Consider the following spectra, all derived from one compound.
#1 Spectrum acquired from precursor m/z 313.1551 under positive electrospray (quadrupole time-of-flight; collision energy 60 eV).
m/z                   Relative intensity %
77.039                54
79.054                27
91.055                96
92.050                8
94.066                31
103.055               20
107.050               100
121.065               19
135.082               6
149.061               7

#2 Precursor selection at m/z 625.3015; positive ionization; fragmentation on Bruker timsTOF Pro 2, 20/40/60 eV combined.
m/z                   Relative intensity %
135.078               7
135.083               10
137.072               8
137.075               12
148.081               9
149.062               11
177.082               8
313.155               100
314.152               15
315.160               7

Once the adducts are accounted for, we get 312.1478 from 313.1551 as [M+H]+; 312.1471 from 625.3015 as [2M+H]+.
formula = C18H20N2O3
fragments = from the [M+H]+ precursor, 107.050 C7H7O+, 94.066 C6H8N+, 91.055 C7H7+, 79.054 C6H7+, 77.039 C6H5+
smiles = CCOc1ccccc1CCC(=O)Nc1cccc(C(N)=O)c1
